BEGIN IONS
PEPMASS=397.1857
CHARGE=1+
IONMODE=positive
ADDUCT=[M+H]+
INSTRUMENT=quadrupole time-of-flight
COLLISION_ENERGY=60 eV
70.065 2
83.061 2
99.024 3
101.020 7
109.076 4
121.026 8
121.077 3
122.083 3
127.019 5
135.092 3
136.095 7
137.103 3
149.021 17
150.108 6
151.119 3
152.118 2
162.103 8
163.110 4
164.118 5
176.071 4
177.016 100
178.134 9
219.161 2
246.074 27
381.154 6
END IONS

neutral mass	396.1773
precursor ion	C19H24F3N4O2+
fragments	246.074 C11H11F3NO2+, 177.016 C7H4F3O2+, 149.021 C6H4F3O+
formula	C19H23F3N4O2
rdbe	9
groups	amide; aniline nitrogen; piperazine; furan; pyrimidine; trifluoromethyl
smiles	Cc1cc(N2CCN(C(=O)c3cc(C)oc3C(F)(F)F)CC2)nc(C(C)C)n1
